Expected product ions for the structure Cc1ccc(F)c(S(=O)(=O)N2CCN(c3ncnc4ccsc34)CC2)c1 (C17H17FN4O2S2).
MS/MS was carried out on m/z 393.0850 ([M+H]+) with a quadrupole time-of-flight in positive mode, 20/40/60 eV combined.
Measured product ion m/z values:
136.010 150 C6H4N2S+
152.029 53
164.029 134
165.036 264
177.038 26
178.044 112
187.099 40
192.059 22 C9H10N3S+
193.067 25
219.070 52 C10H11N4S+
220.078 27
393.087 999 C17H18FN4O2S2+
